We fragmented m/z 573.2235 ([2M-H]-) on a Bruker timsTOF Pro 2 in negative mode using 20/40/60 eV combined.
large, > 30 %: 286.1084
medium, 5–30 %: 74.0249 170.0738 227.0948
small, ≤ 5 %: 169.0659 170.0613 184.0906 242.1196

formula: C16H17NO4
fragments: 286.1084 C16H16NO4-, 170.0738 C12H10O-, 74.0249 C2H4NO2-
rdbe: 9
smiles: O=C(O)CNC(=O)C(C)c1ccc2cc(OC)ccc2c1
name: 2-[(2S)-2-(6-methoxynaphthalen-2-yl)propanamido]acetic acid
